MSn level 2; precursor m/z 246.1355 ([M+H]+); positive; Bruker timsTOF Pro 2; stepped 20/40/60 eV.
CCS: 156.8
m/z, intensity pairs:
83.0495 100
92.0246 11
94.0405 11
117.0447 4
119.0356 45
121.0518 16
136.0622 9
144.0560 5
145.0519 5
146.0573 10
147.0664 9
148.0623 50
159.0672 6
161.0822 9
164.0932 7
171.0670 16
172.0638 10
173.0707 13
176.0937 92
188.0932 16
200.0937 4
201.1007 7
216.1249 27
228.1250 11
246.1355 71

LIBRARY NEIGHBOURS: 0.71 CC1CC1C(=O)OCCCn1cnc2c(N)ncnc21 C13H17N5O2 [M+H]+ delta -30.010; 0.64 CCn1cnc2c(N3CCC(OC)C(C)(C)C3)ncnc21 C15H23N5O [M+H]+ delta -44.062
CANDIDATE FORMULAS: C12H15N5O (+2.3 ppm), C12H23NS2 (+4.2 ppm), C11H19NO5 (+7.8 ppm); 8 CHNOPSFCl formulas within 10 ppm
FORMULA: C12H15N5O
FRAGMENTS: 216.1249 C11H14N5+, 176.0937 C8H10N5+, 148.0623 C6H6N5+, 119.0356 C5H3N4+, 83.0495 C5H7O+
SMILES: CCn1cnc2c(NC3C4COCC43)ncnc21
